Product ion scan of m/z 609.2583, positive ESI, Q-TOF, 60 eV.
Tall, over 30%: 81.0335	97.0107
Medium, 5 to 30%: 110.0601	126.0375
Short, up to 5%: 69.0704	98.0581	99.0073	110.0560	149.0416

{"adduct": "[2M+H]+", "formula": "C16H20N2O2S", "fragments": "126.0375 C6H8NS+; 110.0601 C6H8NO+; 97.0107 C5H5S+; 81.0335 C5H5O+", "rdbe": "8", "smiles": "c1ccoc1CN(Cc1cccs1)C(=O)NC1CCCC1"}
